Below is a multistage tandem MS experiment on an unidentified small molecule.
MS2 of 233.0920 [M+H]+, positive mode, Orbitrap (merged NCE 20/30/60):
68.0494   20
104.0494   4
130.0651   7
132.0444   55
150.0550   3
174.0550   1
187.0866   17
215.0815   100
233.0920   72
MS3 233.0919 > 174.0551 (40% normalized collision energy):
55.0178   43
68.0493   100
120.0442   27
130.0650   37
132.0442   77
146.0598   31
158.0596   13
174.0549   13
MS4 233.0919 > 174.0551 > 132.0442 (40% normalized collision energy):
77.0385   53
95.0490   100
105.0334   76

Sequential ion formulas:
C12H13N2O3+ -(C2H5NO)-> C10H8NO2+ -(C2H2O)-> C8H6NO+
Formula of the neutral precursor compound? C12H12N2O3. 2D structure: Cn1c(CCC(=O)O)nc2ccccc2c1=O.
